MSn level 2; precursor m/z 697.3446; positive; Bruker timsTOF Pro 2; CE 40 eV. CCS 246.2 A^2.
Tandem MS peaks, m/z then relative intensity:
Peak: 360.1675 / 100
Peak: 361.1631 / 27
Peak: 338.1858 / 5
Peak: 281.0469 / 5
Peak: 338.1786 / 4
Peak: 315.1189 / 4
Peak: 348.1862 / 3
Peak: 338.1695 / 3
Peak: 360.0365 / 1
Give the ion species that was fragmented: [2M+Na]+
Determine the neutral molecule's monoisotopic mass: 337.1790
What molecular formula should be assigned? C20H23N3O2
